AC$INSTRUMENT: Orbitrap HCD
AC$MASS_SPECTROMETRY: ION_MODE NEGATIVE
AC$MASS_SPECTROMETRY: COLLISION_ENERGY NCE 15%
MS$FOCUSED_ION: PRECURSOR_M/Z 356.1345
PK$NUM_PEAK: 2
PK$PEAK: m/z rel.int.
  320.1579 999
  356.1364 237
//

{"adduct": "[M+Cl]-", "neutral_mass": "321.1653", "formula": "C17H21F2N3O", "precursor_ion": "C17H21ClF2N3O-", "fragments": "320.1579 C17H20F2N3O-", "smiles": "C(C)C(C)c1ccc(NC(=O)Cn2nc(C(F)F)cc2C)cc1"}
